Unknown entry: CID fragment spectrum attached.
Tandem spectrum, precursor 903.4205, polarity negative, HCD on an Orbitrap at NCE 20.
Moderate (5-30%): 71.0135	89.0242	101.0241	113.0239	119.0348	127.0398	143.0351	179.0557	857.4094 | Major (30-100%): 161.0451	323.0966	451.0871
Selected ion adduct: [M+HCOO]-
Precursor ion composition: C43H67O20-
Fragment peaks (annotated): 323.0966 C12H19O10-; 161.0451 C6H9O5-; 127.0398 C6H7O3-
Which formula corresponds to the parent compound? C42H66O18
Rings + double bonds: 10
Which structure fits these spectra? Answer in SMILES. COC1CC(OC2CCC3(C)C(CCC4C3CCC3(C)C(C5=CC(=O)OC5)C(O)CC43O)C2)OC(C)C1OC1OC(COC2OC(CO)C(O)C(O)C2O)C(O)C(O)C1O
